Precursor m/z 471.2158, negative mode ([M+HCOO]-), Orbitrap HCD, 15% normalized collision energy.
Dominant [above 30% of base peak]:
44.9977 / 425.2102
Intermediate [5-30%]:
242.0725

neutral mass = 426.2180
precursor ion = C23H28FN6O4-
fragments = 425.2102 C22H26FN6O2-
neutral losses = CH2O2 (formic acid from the adduct) to 425.2102
formula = C22H27FN6O2
rdbe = 12
groups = amide, tertiary amine, benzene ring, pyridine, piperazine, imidazole, aryl fluoride
name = N-[2-(4-ETHYLPIPERAZIN-1-YL)ETHYL]-2-[3-(4-FLUOROPHENYL)-2-OXO-1H,2H,3H-IMIDAZO[4,5-B]PYRIDIN-1-YL]ACETAMIDE
smiles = CCN1CCN(CCNC(=O)Cn2c(=O)n(-c3ccc(F)cc3)c3ncccc32)CC1
